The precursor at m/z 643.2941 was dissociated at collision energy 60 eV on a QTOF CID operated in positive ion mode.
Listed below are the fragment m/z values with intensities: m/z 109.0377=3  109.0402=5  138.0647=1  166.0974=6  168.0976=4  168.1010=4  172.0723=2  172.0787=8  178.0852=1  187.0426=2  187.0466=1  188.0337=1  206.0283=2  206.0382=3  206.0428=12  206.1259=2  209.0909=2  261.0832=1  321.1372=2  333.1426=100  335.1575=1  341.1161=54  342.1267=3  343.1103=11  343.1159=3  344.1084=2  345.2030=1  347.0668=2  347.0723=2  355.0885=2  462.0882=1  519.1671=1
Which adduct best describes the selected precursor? [2M+Na]+
Write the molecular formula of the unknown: C15H22N2O5
Which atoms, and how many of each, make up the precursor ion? C30H44N4NaO10+
Groups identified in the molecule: carboxylic acid, amide, furan
Give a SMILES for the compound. CC(C)CC(CNC(=O)C(C)NC(=O)c1ccco1)C(=O)O
Q: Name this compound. 2-({2-[(furan-2-yl)formamido]propanamido}methyl)-4-methylpentanoic acid
